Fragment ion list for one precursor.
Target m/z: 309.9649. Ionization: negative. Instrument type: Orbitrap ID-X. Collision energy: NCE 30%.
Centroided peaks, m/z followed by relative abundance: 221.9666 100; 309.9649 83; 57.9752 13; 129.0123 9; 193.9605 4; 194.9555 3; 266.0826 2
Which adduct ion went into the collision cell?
[M-H]-
Suggest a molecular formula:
C11H10BrN3OS
Propose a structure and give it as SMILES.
CC1SC(NN=Cc2cccc(Br)c2)=NC1=O
